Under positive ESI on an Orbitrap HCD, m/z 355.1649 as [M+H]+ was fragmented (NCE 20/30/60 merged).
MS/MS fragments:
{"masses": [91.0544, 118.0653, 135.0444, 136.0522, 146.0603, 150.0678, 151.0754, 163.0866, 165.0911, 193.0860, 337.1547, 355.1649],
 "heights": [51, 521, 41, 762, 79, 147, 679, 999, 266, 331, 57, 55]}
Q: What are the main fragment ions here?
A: 193.0860 C11H13O3+; 165.0911 C10H13O2+; 163.0866 C9H11N2O+; 151.0754 C9H11O2+; 150.0678 C9H10O2+; 146.0603 C9H8NO+; 136.0522 C8H8O2+; 118.0653 C8H8N+
Q: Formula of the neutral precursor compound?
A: C20H22N2O4
Q: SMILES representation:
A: COc1cccc(CCC(=O)NC2Cc3ccccc3NC2=O)c1OC
